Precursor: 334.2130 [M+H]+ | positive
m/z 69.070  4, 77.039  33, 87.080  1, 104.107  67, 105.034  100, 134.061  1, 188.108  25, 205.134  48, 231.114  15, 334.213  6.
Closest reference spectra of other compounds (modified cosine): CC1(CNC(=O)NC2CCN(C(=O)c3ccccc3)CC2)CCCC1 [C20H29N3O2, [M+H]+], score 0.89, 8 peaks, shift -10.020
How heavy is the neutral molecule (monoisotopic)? 333.2052
Formula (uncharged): C18H27N3O3
What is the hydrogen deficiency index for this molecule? 7
Substructure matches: amide; alcohol; urea; benzene ring; piperidine
Canonical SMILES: CC(C)C(CO)NC(=O)NC1CCN(C(=O)c2ccccc2)CC1
MS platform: Bruker timsTOF Pro 2
Which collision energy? stepped 20/40/60 eV
CCS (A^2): 180.7
